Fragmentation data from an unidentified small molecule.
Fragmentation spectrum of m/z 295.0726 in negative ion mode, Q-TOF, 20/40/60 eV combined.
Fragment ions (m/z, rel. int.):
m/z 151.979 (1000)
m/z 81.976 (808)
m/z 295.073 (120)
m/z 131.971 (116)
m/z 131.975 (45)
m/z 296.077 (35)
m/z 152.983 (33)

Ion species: [M-H]-. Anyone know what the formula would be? C11H15F3N2O2S. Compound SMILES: CCC(NC(=O)C(C)OC)c1nc(C(F)(F)F)cs1.
